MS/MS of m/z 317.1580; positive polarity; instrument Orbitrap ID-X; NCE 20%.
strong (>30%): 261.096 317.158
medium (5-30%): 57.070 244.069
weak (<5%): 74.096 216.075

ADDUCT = [M+H]+
CANDIDATE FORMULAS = C12H24N6S2 (+1.1 ppm), C14H19F3N4O (-1.2 ppm), C9H25FN6OS2 (-2.5 ppm), C16H23ClF2N2 (-3.4 ppm), C15H24O7 (-4.7 ppm); 21 CHNOPSFCl formulas within 5 ppm
FORMULA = C14H19F3N4O
PRECURSOR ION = C14H20F3N4O+
FRAGMENTS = 261.096 C10H12F3N4O+; 244.069 C10H9F3N3O+; 57.070 C4H9+
NEUTRAL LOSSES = C4H8 (butene) to 261.096
GROUPS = amide, pyrrolidine, pyrimidine, trifluoromethyl
SMILES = CC(C)(C)NC(=O)C1CCN(c2nccc(C(F)(F)F)n2)C1
